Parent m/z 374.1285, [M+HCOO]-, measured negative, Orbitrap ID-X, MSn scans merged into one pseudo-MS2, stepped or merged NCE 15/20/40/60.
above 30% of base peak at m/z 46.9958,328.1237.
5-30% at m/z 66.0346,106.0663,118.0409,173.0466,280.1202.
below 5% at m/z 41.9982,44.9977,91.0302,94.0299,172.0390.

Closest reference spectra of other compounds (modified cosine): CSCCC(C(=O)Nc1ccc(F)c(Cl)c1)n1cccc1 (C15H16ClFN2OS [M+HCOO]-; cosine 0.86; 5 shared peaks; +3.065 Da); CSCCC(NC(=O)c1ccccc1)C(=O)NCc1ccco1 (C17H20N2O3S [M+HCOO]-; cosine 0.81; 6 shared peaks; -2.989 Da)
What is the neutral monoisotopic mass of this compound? 329.1310
So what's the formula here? C16H19N5OS
Which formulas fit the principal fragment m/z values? 328.1237 C16H18N5OS-; 280.1202 C15H14N5O-; 173.0466 C8H5N4O-; 118.0409 C6H4N3-; 106.0663 C7H8N-; 66.0346 C4H4N-; 46.9958 CH3S-
Structural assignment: CSCCC(C(=O)NCc1nnc2ccccn12)n1cccc1
